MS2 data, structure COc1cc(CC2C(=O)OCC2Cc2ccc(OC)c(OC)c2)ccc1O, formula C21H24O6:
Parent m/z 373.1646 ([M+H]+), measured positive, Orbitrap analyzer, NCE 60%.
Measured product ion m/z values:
s [above 30% of base peak]: m/z 137.060 [C8H9O2+]
m [5-30%]: m/z 122.036 [C7H6O2+]	146.073 [C10H10O+]	151.076 [C9H11O2+]
